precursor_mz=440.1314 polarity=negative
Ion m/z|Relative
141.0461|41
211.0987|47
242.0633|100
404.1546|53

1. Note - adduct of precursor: [M+Cl]-
2. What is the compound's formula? C22H23N5OS
3. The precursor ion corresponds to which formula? C22H23ClN5OS-
4. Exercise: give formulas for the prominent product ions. 404.1546 C22H22N5OS-; 211.0987 C12H11N4-
5. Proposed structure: CCn1c(SCC(=O)NCCc2ccccc2)nnc1-c1c[nH]c2ccccc12
6. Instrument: Orbitrap ID-X, MSn scans merged into one pseudo-MS2
7. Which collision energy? merged NCE 15/20/40/60
